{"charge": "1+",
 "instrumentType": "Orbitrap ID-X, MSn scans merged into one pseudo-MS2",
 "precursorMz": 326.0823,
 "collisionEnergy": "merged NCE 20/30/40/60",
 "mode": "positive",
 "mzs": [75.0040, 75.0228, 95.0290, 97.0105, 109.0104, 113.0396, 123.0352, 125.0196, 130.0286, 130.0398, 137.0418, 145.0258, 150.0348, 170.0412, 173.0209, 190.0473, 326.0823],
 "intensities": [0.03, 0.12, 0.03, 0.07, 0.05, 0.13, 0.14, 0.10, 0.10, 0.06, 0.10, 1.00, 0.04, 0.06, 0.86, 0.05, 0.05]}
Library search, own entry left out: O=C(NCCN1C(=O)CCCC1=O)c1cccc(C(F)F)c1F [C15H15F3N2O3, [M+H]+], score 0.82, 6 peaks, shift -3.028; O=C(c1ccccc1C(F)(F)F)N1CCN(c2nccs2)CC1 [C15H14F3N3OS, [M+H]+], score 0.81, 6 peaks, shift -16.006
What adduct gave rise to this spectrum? [M+H]+
Q: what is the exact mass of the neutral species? 325.0748
What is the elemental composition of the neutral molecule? C16H14F3NOS
Functional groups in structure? amide, benzene ring, thiophene, trifluoromethyl
Proposed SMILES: O=C(NCC1(c2cccs2)CC1)c1ccccc1C(F)(F)F
